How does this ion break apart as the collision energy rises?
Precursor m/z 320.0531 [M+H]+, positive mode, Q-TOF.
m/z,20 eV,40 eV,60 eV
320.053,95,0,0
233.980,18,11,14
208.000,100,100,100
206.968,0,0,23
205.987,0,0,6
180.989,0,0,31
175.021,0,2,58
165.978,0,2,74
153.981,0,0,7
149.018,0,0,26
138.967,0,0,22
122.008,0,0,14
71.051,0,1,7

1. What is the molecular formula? C14H13N3O2S2
2. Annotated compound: N-{3,10-dithia-5,12-diazatricyclo[7.3.0.0,2,6]dodeca-1(9),2(6),4,7,11-pentaen-4-yl}-2-(oxolan-2-yl)acetamide
3. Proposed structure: O=C(CC1CCCO1)Nc1nc2ccc3scnc3c2s1
